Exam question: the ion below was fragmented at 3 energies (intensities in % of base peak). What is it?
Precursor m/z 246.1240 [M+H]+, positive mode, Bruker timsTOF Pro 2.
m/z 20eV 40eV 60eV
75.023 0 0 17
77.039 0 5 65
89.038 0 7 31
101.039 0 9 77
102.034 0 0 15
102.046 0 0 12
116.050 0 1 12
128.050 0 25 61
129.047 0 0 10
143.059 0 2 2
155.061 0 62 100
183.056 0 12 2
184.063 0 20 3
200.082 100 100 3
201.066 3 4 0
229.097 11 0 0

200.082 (C11H10N3O+) dominates at low energy and 155.061 (C10H7N2+) at high energy.
fragments	229.097 C13H13N2O2+; 200.082 C11H10N3O+; 184.063 C11H8N2O+; 183.056 C11H7N2O+; 155.061 C10H7N2+; 128.050 C9H6N+; 89.038 C7H5+; 77.039 C6H5+
formula	C13H15N3O2
smiles	CCOC(=O)c1ccn(-c2cccc(CN)c2)n1
